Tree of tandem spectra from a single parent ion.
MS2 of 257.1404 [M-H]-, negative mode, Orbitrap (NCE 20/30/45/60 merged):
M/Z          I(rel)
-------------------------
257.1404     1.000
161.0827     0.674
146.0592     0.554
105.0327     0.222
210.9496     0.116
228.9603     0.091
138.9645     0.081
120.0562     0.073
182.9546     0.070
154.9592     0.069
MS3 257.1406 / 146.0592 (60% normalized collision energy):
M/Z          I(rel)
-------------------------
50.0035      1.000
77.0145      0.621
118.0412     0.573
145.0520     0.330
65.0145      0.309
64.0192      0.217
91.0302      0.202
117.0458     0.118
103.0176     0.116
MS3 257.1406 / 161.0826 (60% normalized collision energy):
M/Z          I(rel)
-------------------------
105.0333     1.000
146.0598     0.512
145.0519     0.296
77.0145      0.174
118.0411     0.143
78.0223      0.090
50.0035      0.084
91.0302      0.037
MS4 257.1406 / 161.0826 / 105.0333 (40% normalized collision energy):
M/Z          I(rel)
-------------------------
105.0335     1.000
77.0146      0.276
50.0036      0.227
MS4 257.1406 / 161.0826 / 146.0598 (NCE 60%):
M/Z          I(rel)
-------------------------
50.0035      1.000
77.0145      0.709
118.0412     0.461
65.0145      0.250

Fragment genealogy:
C14H17N4O-, minus C7H11O gives C7H6N4-
C14H17N4O-, minus C6H8O gives C8H9N4-, minus CH3 gives C7H6N4-
Formula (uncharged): C14H18N4O. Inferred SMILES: Cc1nn(C)c2ncc(NC(=O)C3CC3(C)C)cc12.
